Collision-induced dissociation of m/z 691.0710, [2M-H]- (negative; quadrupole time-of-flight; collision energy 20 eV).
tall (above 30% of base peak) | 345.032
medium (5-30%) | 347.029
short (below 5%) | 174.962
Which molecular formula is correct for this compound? C13H15ClN2O5S
Unsaturation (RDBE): 7
Library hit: 1-[2-(4-chlorobenzenesulfonamido)propanamido]cyclopropane-1-carboxylic acid
Connectivity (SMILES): CC(NS(=O)(=O)c1ccc(Cl)cc1)C(=O)NC1(C(=O)O)CC1
